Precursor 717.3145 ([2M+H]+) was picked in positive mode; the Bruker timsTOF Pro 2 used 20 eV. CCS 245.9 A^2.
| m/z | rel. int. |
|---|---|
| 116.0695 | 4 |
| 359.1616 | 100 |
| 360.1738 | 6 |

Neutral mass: 358.1529
State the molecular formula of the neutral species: C19H22N2O5
Determine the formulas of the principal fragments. 359.1616 C19H23N2O5+; 116.0695 C5H10NO2+
Which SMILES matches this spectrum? Cc1noc(C)c1COc1ccc(CC(=O)N2CCCC2C(=O)O)cc1
